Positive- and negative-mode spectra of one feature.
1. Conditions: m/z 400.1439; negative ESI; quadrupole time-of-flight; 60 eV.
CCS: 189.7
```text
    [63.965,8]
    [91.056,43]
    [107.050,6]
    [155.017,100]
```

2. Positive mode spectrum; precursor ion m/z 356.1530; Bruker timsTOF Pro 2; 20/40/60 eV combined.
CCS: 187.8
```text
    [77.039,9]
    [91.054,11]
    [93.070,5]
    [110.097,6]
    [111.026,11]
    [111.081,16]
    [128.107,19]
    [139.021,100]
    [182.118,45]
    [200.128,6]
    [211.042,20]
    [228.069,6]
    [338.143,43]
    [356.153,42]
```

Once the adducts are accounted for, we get 355.1457 from 400.1439 as [M+HCOO]-; 355.1457 from 356.1530 as [M+H]+.
formula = C17H25NO5S
fragments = from the [M+H]+ precursor, 338.143 C17H24NO4S+; 211.042 C10H11O3S+; 182.118 C10H16NO2+; 139.021 C7H7OS+; 128.107 C7H14NO+
smiles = c1(C)ccc(S(=O)(=O)CCC(=O)NCC2(CO)CCOCC2)cc1
name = N-{[4-(hydroxymethyl)oxan-4-yl]methyl}-3-(4-methylbenzenesulfonyl)propanamide
